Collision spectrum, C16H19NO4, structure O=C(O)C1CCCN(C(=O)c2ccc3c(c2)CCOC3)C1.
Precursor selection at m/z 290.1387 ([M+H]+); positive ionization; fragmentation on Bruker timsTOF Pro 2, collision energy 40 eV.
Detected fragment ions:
Abundant [> 30 %]:
161.060
Less abundant [5–30 %]:
103.055 105.071 133.065
Low abundance [≤ 5 %]:
77.040 79.055
